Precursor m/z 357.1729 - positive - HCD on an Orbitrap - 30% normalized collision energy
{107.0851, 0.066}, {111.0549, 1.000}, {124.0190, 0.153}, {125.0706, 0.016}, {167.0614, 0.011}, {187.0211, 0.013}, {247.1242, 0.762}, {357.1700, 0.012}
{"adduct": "[M+H]+", "neutral_mass": "356.1649", "formula": "C19H21FN4O2", "fragments": "247.1242 C14H16FN2O+, 124.0190 C6H3FNO+, 111.0549 C5H7N2O+, 107.0851 C8H11+", "groups": "amide; pyridine; pyrrolidine; pyrimidine; aryl fluoride", "smiles": "c1(OCC23CCCC2CN(C(=O)c2ccncc2F)C3)ncc(C)cn1"}
